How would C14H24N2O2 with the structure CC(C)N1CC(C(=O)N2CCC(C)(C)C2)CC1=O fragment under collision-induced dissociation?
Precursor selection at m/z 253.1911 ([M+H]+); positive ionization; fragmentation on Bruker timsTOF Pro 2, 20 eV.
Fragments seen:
≤ 5 %: 154.1234. 5–30 %: 72.0814. > 30 %: 182.1182 211.1453 253.1915.
Ion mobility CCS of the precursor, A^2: 163.9
